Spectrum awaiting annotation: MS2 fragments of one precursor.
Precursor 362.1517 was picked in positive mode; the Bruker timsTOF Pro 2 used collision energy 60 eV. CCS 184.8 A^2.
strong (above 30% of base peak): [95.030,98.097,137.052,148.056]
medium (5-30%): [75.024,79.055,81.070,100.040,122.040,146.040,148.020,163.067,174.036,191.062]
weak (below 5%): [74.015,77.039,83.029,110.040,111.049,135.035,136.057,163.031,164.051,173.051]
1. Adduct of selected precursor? [M+H]+
2. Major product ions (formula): 137.052 C7H6FN2+, 98.097 C6H12N+, 95.030 C6H4F+
3. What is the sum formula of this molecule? C18H20FN3O4
4. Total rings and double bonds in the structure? 10
5. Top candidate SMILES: O=C(CCc1nc(-c2ccc(F)cc2)no1)NC1(C(=O)O)CCCCC1
